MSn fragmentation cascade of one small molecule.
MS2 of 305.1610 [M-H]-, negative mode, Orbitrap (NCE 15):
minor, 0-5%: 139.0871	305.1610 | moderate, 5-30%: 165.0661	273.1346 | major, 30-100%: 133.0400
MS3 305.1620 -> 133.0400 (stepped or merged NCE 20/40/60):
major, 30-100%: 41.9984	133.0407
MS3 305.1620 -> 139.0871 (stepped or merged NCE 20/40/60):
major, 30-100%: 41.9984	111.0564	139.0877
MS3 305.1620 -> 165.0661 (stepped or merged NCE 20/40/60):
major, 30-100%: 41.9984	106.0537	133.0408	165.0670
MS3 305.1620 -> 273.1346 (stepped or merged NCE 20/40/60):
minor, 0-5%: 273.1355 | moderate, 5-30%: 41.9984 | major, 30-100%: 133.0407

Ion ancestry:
C15H21N4O3- -(C8H16N2O2)-> C7H5N2O-
C15H21N4O3- -(C8H10N2O2)-> C7H11N2O-
C15H21N4O3- -(C7H12N2O)-> C8H9N2O2-
C15H21N4O3- -(CH4O)-> C14H17N4O2-
- MolecularFormula: C15H22N4O3
- What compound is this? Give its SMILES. CNC1(CNC(=O)Nc2cccc(NC(=O)OC)c2)CCC1
